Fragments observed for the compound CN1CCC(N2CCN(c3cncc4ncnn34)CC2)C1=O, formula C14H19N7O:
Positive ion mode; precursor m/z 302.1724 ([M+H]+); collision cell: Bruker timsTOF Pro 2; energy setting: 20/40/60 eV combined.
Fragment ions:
**small peaks (≤ 5 %)** 70.065 [C4H8N+],82.040,111.092 [C6H11N2+],121.052 [C5H5N4+],187.072 [C8H7N6+]
**mid-size peaks (5–30 %)** 98.061 [C5H8NO+],109.051,141.103 [C7H13N2O+],162.078 [C7H8N5+],188.094 [C9H10N5+]
**big peaks (> 30 %)** 231.136 [C11H15N6+],302.173 [C14H20N7O+]
Ion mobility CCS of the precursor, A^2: 169.5
